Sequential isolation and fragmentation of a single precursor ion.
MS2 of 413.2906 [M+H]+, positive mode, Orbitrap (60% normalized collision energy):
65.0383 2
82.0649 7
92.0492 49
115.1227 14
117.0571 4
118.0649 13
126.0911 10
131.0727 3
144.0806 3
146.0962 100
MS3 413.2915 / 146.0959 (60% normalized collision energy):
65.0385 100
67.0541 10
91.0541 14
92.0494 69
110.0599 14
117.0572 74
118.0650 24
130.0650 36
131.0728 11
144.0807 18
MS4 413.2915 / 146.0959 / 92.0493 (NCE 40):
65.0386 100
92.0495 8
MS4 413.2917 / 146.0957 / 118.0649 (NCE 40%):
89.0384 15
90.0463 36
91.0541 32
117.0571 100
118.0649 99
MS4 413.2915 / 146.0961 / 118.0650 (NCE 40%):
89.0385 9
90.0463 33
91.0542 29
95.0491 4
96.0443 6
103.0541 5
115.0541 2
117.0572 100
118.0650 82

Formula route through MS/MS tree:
C24H37N4O2+, minus C14H25N3O2 gives C10H12N+, minus C4H6 gives C6H6N+
C24H37N4O2+, minus C14H25N3O2 gives C10H12N+, minus C2H4 gives C8H8N+
C24H37N4O2+, minus C14H25N3O2 gives C10H12N+, minus C2H4 gives C8H8N+
{"formula": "C24H36N4O2", "smiles": "CCN1CCN(C(=O)CC2CCN(C(=O)C3(c4cccnc4)CCCC3)CC2)CC1"}
